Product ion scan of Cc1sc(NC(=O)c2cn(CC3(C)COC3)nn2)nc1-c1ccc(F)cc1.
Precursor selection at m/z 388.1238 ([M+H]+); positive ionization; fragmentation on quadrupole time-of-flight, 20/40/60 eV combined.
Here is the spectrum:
major (over 30%) at m/z 114.0918, 209.0547 [C10H10FN2S+], 221.0546, 235.0341 [C11H8FN2OS+], 249.0503, 330.1076, 360.1182, 388.1244 [C18H19FN5O2S+].
moderate (5 to 30%) at m/z 94.0656, 133.0453, 134.0529, 152.0095, 165.0172, 166.0249, 167.0315, 194.0437 [C10H9FNS+], 219.0393 [C11H8FN2S+], 233.0552, 261.0527, 288.0606.
CCS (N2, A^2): 199.7
